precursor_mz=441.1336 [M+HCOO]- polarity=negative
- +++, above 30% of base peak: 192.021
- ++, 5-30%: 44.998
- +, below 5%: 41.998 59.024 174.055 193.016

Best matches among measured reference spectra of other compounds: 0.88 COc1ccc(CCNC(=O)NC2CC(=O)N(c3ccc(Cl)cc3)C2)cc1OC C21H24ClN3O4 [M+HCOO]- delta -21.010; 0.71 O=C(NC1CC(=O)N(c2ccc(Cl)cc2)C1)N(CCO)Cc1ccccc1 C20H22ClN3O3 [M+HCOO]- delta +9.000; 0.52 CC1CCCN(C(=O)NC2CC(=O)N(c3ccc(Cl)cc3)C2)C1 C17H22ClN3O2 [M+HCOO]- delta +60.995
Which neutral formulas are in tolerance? C21H21ClN4O2 (+0.2 ppm), C15H26Cl2F4N2O (-1.1 ppm), C19H22F6S (+1.9 ppm), C14H27ClF2O8 (-2.2 ppm), C15H21F4N4O2P (+4.0 ppm); 86 CHNOPSFCl formulas within 5 ppm
What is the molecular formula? C21H21ClN4O2
Precursor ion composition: C22H22ClN4O4-
Propose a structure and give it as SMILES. Cc1cc2cc(CNC(=O)NC3CC(=O)N(c4ccc(Cl)cc4)C3)ccc2[nH]1
MS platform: Orbitrap ID-X
Which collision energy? NCE 60
